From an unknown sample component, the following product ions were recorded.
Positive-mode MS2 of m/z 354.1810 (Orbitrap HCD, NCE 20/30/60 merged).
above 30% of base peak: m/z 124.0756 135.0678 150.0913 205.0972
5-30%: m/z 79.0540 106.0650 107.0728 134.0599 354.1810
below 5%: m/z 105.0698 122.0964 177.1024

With [M+H]+ as the ion type, we get M = 354.1810 - 1.0073 = 353.1737.
Candidate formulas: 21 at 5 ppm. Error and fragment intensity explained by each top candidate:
C20H23N3O3 -0.6 ppm, 100%
C15H24ClN7O +1.8 ppm, 100%
C14H24N7O2P +2.3 ppm, 100%
C13H23N9OS -2.6 ppm, 100%
C13H20FN9O2 +3.8 ppm, 100%
Fragment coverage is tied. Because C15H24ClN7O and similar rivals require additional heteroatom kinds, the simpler C20H23N3O3 is chosen (-0.6 ppm; RDBE 11).
Main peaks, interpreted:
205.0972 C11H13N2O2+, loss of C9H11NO
150.0913 C9H12NO+, loss of C11H12N2O2
135.0678 C8H9NO+, loss of C12H15N2O2
134.0599 C8H8NO+, loss of C12H16N2O2
106.0650 C7H8N+, loss of C13H16N2O3
The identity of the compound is COc1ccc(C)cc1N1CC(C(=O)NCc2cccc(C)n2)CC1=O, formula C20H23N3O3.
